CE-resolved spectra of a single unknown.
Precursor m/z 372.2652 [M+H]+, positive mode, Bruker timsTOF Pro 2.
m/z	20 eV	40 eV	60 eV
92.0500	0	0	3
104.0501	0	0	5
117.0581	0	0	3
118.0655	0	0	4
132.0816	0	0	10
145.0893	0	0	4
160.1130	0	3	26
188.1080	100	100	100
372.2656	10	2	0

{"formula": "C22H33N3O2", "smiles": "O=C(c1ccc(N2CCCCC2)cc1)N1CCN(CC2CCOCC2)CC1"}
